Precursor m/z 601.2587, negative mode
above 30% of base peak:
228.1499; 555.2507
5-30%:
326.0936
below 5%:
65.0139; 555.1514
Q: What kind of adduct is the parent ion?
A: [M+HCOO]-
Q: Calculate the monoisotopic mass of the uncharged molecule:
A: 556.2598
Q: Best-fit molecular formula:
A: C31H33FN6O3
Q: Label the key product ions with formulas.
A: 555.2507 C31H32FN6O3-, 228.1499 C14H18N3-
Q: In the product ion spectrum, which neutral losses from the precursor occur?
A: CH2O2 (formic acid from the adduct) to 555.2507
Q: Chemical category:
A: Organoheterocyclic compounds > Azoles > Pyrazoles
Q: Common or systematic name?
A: Pexmetinib
Q: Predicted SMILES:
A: Cc1ccc(-n2nc(C(C)(C)C)cc2NC(=O)NCc2cc(F)ccc2Oc2ccc3c(cnn3CCO)c2)cc1
Q: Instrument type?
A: Orbitrap ID-X
Q: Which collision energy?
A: merged NCE 15/20/60
